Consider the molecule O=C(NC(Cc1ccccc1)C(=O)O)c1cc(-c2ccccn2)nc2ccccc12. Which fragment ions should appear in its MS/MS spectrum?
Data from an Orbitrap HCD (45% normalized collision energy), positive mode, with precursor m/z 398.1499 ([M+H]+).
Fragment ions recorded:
strong (>30%): 205.076 [C14H9N2+] 233.071 [C15H9N2O+]
medium (5-30%): 206.084 [C14H10N2+] 234.091 235.094 238.074 251.081 324.149 [C22H18N3+] 352.144 [C23H18N3O+] 354.160 [C23H20N3O+]
weak (<5%): 91.054 [C7H7+] 250.097 [C15H12N3O+]
